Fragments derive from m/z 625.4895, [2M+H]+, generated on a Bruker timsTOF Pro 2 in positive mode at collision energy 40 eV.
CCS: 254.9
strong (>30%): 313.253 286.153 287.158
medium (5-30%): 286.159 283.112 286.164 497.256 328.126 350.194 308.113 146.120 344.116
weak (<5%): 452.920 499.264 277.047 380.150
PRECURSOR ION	C34H65N4O6+
FORMULA	C17H32N2O3
RDBE	3
GROUPS	alcohol; urea
SMILES	CCC1(CNC(=O)NCC2(CO)CCOCC2)CCCCC1
